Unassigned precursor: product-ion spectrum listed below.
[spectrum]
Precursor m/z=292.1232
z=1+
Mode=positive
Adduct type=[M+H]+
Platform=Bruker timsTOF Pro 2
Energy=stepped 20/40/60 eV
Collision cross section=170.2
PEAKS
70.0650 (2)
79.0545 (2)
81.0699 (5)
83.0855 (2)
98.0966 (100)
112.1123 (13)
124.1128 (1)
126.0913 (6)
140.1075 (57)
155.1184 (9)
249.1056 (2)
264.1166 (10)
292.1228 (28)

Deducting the [M+H]+ adduct from the precursor gives 292.1232 - 1.0073 = 291.1159 Da.
Formula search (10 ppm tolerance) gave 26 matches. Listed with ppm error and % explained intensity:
C13H17N5OS +1.9 ppm, 100%
C10H15F2N5O3 +5.6 ppm, 100%
C9H17N5O6 -6.7 ppm, 100%
C15H18ClN3O +7.2 ppm, 100%
C14H18N3O2P +7.8 ppm, 100%
NOTE: C13H17N5OS and C9H17N5O6 tie on coverage -> reporting C13H17N5OS (+1.9 ppm, RDBE 8)
Interpretation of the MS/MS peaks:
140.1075 C8H14NO+, loss of C5H4N4S
126.0913 C7H12NO+, loss of C6H6N4S
112.1123 C7H14N+, loss of C6H4N4OS
98.0966 C6H12N+, loss of C7H6N4OS
81.0699 C6H9+, loss of C7H9N5OS
Pieces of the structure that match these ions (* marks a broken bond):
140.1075 *CC(=O)N1CCCCCC1
126.0913 *C(=O)N1CCCCCC1
98.0966 *N1CCCCCC1
81.0699 *CCCCCC*
Confirmed: C1CCCCCN1C(=O)Cn1nnc(-c2cccs2)n1 (C13H17N5OS).
